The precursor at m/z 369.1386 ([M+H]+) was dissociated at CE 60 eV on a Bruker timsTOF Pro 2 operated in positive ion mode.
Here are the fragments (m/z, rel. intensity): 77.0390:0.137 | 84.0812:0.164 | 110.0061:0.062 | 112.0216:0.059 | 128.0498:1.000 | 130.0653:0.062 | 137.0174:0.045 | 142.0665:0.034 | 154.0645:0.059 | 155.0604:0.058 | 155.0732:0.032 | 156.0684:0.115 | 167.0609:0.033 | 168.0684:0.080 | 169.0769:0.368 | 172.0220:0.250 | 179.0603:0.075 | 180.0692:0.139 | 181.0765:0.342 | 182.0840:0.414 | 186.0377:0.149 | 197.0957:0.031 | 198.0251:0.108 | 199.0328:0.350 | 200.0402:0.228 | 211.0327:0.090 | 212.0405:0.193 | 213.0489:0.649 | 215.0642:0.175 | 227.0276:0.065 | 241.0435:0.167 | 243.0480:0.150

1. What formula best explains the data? C19H20N4O2S
2. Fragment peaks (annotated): 215.0642 C12H11N2S+; 213.0489 C12H9N2S+; 212.0405 C12H8N2S+; 200.0402 C11H8N2S+; 199.0328 C11H7N2S+
3. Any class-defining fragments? 77.0390 = phenyl
4. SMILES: Cc1nn(-c2ccccc2)c2sc(C(=O)NC3CCCCNC3=O)cc12
